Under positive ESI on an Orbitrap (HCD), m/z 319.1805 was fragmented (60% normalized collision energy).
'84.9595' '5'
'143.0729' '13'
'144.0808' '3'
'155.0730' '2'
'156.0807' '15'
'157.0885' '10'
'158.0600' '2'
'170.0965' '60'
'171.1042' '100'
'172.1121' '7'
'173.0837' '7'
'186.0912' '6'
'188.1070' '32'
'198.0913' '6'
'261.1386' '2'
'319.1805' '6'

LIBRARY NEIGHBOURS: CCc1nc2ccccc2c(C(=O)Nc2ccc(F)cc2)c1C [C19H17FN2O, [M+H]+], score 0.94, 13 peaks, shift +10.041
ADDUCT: [M+H]+
FORMULA: C21H22N2O
SMILES: CCc1nc2ccccc2c(C(=O)Nc2c(C)cccc2C)c1C
